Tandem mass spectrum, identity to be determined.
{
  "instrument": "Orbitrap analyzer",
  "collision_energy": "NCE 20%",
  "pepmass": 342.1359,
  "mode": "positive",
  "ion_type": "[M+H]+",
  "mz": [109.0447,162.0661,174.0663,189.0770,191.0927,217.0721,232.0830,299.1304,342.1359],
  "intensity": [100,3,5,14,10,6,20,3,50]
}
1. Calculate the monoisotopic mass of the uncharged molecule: 341.1288
2. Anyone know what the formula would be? C17H16FN5O2
3. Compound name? N-(4-fluorobenzyl)-9-oxo-1,5,6,9-tetrahydropyrazolo[1,5-a]pyrido[4,3-d]pyrimidine-7(8H)-carboxamide
4. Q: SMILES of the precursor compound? C1Cc2nc3cc[nH]n3c(=O)c2CN1C(=O)NCc1ccc(F)cc1
